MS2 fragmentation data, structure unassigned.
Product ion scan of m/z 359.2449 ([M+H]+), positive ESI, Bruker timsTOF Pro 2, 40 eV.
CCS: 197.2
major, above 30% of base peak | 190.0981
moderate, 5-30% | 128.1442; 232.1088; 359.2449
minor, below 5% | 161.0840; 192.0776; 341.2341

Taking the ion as [M+H]+, the neutral mass is 359.2449 - 1.0073 = 358.2376 Da.
Accurate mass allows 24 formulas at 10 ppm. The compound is C20H30N4O2 (+2.1 ppm, 8 rings plus double bonds).
How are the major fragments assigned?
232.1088 C12H14N3O2+, loss of C8H17N
190.0981 C10H12N3O+, loss of C10H19NO
128.1442 C8H18N+, loss of C12H13N3O2
Q: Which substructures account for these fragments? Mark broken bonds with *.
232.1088 *C(=O)CCc1c(C)nc2c(c1C)c(=O)[nH]n2C
190.0981 *Cc1c(C)nc2c(c1C)c(=O)[nH]n2C
128.1442 *N1CCC(CC(C)C)C1
Spectrum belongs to 1,4,6-trimethyl-5-{3-[3-(2-methylpropyl)pyrrolidin-1-yl]-3-oxopropyl}-1H,2H,3H-pyrazolo[3,4-b]pyridin-3-one (C20H30N4O2); structure given as Cc1nc2c(c(C)c1CCC(=O)N1CCC(CC(C)C)C1)c(=O)[nH]n2C.
